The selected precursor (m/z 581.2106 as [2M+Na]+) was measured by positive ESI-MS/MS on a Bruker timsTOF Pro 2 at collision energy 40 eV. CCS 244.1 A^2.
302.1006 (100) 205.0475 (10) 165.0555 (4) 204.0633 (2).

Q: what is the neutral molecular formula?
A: C14H17NO5
Q: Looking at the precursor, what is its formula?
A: C28H34N2NaO10+
Q: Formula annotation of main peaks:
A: 302.1006 C14H17NNaO5+; 165.0555 C9H9O3+
Q: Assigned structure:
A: COc1ccc(C(=O)NC2(C(=O)O)CCC2)c(OC)c1
